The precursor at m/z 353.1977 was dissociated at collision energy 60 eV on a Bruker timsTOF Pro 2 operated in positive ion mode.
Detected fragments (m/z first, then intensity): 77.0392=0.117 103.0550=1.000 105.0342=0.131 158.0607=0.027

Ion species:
[M+H]+
Ion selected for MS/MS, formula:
C20H25N4O2+
Formula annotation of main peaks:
77.0392 C6H5+
What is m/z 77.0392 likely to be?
C6H5+
Formula:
C20H24N4O2
Note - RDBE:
11
Putative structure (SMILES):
Cc1nn(Cc2ncc(-c3ccccc3)o2)c(C)c1C1COCCN1C
